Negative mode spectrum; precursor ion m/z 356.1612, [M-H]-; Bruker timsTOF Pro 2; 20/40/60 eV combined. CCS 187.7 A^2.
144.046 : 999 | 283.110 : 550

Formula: C19H23N3O4
Major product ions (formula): 283.110 C16H15N2O3-; 144.046 C9H6NO-
Functional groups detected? amide; alcohol; benzene ring; pyridine; piperidine
Give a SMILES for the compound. CNC(=O)CC1(O)CCCN(C(=O)Cn2ccc3ccccc3c2=O)C1
